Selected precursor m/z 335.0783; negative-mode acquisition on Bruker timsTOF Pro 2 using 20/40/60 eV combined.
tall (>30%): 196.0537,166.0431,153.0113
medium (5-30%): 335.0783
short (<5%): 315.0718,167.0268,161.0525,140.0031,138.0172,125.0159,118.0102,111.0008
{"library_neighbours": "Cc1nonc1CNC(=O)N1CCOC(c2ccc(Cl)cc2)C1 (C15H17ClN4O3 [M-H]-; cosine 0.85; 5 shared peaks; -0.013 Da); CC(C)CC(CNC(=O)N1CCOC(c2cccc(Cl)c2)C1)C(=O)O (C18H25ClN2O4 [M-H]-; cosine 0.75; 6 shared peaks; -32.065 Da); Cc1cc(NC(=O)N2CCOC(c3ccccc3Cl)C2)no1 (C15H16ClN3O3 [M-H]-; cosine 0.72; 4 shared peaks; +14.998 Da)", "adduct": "[M-H]-", "formula": "C14H16ClF3N2O2", "fragments": "196.0537 C10H11ClNO-, 166.0431 C9H9ClN-, 153.0113 C8H6ClO-, 138.0172 C4H3F3NO-, 111.0008 C6H4Cl-", "name": "(2S)-2-(4-chlorophenyl)-N-[(2S)-1,1,1-trifluoropropan-2-yl]morpholine-4-carboxamide", "smiles": "CC(NC(=O)N1CCOC(c2ccc(Cl)cc2)C1)C(F)(F)F"}
